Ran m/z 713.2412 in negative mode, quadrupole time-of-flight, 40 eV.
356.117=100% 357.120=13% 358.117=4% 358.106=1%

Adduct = [2M-H]-
Formula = C19H20ClN3O2
Fragments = 356.117 C19H19ClN3O2-
